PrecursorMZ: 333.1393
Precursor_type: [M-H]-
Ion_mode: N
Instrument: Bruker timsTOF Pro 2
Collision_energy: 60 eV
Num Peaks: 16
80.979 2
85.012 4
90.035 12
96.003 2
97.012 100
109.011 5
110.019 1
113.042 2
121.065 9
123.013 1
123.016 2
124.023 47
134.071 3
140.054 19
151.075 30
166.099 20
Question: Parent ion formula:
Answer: C16H21N4O2S-
Question: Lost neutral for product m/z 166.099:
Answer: C8H9NOS
Question: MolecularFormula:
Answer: C16H22N4O2S
Question: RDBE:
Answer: 8
Question: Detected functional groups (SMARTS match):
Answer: urea, thiophene, pyrazole
Question: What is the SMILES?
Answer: Cc1ccc(CN(C)C(=O)Nc2cc(C3CCCO3)nn2C)s1
